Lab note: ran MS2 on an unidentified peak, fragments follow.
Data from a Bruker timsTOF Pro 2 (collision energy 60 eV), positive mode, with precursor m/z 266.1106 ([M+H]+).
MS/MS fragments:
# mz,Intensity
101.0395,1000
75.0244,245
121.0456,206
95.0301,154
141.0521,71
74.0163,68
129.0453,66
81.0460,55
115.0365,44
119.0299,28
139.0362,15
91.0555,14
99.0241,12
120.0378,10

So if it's [M+H]+, the molecule itself is 266.1106 - 1.0073 = 265.1033 Da.
formula_candidates=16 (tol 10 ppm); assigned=C13H13F2N3O; error=+2.5 ppm; rdbe=8
Explaining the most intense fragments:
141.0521 C8H7F2+, loss of C5H7N3O
115.0365 C6H5F2+, loss of C7H9N3O
Our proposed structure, CC(NC(=O)Cn1cccn1)c1ccc(F)cc1F, matches the formula C13H13F2N3O.
